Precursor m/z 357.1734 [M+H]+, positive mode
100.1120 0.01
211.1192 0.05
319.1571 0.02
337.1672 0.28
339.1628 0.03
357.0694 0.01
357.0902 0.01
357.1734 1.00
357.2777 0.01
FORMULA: C16H22F2N4O3
PRECURSOR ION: C16H23F2N4O3+
FRAGMENTS: 337.1672 C16H22FN4O3+, 211.1192 C9H15N4O2+
RDBE: 7
SMILES: O=C(Nc1ccn(CC(=O)N2CCOCC2)n1)C1CCC(F)(F)CC1
NAME: 4,4-difluoro-N-{1-[2-(morpholin-4-yl)-2-oxoethyl]-1H-pyrazol-3-yl}cyclohexane-1-carboxamide
INSTRUMENT: Orbitrap ID-X
COLLISION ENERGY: NCE 20
